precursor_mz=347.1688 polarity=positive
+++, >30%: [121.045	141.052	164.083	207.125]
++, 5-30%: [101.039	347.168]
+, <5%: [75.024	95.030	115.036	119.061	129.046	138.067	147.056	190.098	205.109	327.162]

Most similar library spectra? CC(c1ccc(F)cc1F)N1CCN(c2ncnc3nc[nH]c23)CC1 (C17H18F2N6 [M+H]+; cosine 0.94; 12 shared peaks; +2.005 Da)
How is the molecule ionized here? [M+H]+
What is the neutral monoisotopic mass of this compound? 346.1605
Which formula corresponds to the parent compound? C18H20F2N4O
Can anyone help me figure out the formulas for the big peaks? 207.125 C10H15N4O+; 205.109 C10H13N4O+; 190.098 C10H12N3O+; 164.083 C8H10N3O+; 141.052 C8H7F2+
Unsaturation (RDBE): 10
Identify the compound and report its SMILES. C1CN(c2cc(C(N)=O)ccn2)CCN1C(C)c1ccc(F)cc1F
Name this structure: 2-{4-[1-(2,4-difluorophenyl)ethyl]piperazin-1-yl}pyridine-4-carboxamide
Instrument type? Bruker timsTOF Pro 2
Collision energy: stepped 20/40/60 eV
CCS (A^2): 184.3
